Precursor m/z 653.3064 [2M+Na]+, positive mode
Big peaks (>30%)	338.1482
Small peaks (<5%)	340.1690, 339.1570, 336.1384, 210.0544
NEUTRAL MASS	315.1583
FORMULA	C17H21N3O3
FRAGMENTS	338.1482 C17H21N3NaO3+
SMILES	CC1CN(C(=O)CN2CCc3ccccc3C2=O)CC1C(N)=O
INSTRUMENT	Bruker timsTOF Pro 2
COLLISION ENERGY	60 eV
CCS	243.3
